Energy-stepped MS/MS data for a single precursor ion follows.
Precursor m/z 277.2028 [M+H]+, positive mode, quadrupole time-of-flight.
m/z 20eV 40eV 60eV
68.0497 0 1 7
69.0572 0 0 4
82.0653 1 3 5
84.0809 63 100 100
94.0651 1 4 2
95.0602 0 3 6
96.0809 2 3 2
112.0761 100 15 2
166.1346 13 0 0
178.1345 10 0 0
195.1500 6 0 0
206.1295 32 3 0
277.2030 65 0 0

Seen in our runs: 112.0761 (C6H10NO+) tops the low-energy scan, 84.0809 (C5H10N+) tops the high-energy scan.
Which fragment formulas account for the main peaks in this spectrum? 206.1295 C11H16N3O+, 166.1346 C9H16N3+, 112.0761 C6H10NO+, 84.0809 C5H10N+
Chemical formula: C15H24N4O
Connectivity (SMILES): C1CC1N(C)CC(=O)N1CCCC1Cn1cc(C)cn1
